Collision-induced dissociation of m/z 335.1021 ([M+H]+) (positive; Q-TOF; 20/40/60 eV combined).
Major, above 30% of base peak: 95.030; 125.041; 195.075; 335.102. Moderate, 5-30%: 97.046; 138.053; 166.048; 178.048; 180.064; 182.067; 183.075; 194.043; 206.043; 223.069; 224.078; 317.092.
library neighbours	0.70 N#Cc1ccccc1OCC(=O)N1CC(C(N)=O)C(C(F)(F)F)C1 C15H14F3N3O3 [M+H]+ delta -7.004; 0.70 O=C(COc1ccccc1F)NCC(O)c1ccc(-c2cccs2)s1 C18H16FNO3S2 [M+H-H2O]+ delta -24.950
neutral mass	334.0941
formula	C14H14F4N2O3
precursor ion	C14H15F4N2O3+
groups	amide; benzene ring; pyrrolidine; trifluoromethyl; aryl fluoride
smiles	NC(=O)C1CN(C(=O)COc2ccc(F)cc2)CC1C(F)(F)F
name	(3S,4S)-1-[2-(4-fluorophenoxy)acetyl]-4-(trifluoromethyl)pyrrolidine-3-carboxamide
